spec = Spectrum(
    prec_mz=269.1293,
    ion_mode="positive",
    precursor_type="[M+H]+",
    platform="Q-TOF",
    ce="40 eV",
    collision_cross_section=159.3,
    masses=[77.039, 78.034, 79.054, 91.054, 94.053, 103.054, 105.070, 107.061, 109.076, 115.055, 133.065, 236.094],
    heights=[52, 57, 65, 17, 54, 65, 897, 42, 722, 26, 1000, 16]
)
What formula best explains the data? C16H16N2O2. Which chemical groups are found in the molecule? amide; benzene ring; pyridine. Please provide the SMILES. c1(N(C)C(=O)C2CCOc3ccccc32)ccccn1.
